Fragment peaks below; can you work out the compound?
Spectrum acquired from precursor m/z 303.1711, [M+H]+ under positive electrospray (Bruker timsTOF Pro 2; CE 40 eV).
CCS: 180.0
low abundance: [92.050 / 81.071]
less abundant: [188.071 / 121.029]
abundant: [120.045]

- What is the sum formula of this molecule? C17H22N2O3
- Can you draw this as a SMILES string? O=C(NC1CCCCC1O)c1ccc(NC(=O)C2CC2)cc1
